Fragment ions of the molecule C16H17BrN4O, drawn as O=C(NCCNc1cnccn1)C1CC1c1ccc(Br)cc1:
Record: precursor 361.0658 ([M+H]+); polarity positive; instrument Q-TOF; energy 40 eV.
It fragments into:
115.0546  4
116.0626  14
122.0717  15
139.0983  5
144.0575  100
266.0182  13
